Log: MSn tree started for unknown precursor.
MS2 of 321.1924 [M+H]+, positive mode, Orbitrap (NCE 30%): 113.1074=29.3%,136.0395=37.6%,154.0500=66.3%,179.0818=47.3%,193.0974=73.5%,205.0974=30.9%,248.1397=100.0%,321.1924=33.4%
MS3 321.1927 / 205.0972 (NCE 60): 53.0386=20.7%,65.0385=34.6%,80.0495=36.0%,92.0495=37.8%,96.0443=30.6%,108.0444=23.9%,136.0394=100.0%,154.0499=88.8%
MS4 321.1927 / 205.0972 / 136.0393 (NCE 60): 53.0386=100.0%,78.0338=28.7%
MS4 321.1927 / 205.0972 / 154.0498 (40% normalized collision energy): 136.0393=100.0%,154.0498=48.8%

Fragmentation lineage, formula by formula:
C16H25N4O3+, minus C5H12N2O gives C11H13N2O2+, minus C4H7N gives C7H6NO2+
{"formula": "C16H24N4O3", "smiles": "CCNC(=O)CN1CCCN(C(=O)c2cccn(C)c2=O)CC1"}
